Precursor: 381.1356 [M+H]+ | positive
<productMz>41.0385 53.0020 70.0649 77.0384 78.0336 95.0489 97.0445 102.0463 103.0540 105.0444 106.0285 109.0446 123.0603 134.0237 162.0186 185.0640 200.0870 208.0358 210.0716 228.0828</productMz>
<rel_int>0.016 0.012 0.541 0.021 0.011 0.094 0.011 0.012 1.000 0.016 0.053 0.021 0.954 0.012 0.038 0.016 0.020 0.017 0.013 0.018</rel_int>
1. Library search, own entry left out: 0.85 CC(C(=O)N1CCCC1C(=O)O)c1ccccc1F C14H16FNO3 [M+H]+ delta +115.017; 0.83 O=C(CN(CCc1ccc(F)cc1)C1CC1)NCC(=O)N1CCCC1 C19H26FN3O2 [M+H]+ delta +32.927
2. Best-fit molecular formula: C20H17FN4O3
3. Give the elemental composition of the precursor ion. C20H18FN4O3+
4. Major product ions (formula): 123.0603 C8H8F+; 103.0540 C8H7+; 70.0649 C4H8N+
5. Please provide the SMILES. c12cc3c(cc1nnn(CCc1cccc(F)c1)c2=O)C(=O)N(C1CC1)CO3
6. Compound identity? Tulrampator
7. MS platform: Orbitrap ID-X
8. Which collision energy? NCE 60%
